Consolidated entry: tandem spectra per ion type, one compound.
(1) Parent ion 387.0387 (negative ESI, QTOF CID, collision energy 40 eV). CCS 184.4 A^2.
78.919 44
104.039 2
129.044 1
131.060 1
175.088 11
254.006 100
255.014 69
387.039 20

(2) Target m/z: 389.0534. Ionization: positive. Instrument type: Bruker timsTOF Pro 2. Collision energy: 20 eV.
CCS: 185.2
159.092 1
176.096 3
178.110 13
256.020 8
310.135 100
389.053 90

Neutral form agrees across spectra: 388.0460 from 387.0387 as [M-H]-, 388.0461 from 389.0534 as [M+H]+.
- Formula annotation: C15H21BrN2O3S
- Fragment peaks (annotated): from the [M-H]- precursor, 255.014 C10H12BrN2O-; 254.006 C10H11BrN2O-; 175.088 C10H11N2O-; 78.919 Br-
- Structure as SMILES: c1(N2CCOCC2)ccc(Br)c(NS(=O)(=O)CCCC=C)c1
